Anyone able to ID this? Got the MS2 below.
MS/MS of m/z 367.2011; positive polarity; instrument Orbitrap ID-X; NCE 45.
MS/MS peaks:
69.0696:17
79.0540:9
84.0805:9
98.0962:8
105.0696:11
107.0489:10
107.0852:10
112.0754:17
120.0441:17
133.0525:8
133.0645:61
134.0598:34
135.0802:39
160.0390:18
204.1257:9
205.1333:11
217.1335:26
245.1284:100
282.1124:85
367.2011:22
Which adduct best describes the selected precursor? [M+H]+. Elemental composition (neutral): C22H26N2O3. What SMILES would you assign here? c1(OCC(=O)Nc2cccc(C(=O)N3CCCCC3)c2)cccc(CC)c1.
